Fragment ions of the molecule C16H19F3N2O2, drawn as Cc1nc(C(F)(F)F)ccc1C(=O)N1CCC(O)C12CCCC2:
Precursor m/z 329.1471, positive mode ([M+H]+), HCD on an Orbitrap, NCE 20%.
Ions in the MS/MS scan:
strong (> 30 %): 329.147
medium (5–30 %): 79.054, 107.085, 188.032, 205.058, 311.137
weak (≤ 5 %): 125.096, 140.107, 190.048
